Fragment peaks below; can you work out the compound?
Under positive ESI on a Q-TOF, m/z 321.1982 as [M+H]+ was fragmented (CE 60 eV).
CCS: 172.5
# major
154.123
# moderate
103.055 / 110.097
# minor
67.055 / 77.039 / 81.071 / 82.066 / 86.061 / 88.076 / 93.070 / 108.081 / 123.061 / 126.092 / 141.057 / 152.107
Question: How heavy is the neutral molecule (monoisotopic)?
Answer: 320.1900
Question: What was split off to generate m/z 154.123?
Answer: C9H10FNO
Question: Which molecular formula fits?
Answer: C18H25FN2O2
Question: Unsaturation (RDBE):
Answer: 7
Question: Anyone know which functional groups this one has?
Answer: amide, tertiary amine, benzene ring, morpholine, aryl fluoride
Question: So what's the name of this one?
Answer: N-[2-(4-fluorophenyl)ethyl]-1-(morpholin-4-yl)cyclopentane-1-carboxamide
Question: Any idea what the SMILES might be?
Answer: O=C(NCCc1ccc(F)cc1)C1(N2CCOCC2)CCCC1
